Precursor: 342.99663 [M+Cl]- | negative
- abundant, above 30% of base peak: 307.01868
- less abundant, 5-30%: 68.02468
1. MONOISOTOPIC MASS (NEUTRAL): 308.0273
2. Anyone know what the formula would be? C12H13BrN4O
3. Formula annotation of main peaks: 307.01868 C12H12BrN4O-
4. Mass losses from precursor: ClH (hydrogen chloride) to 307.01868
5. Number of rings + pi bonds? 8
6. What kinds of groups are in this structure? amide, benzene ring, aryl bromide
7. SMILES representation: CC(Cn1cncn1)C(=O)Nc1ccc(Br)cc1
8. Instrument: Orbitrap ID-X
9. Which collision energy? NCE 20
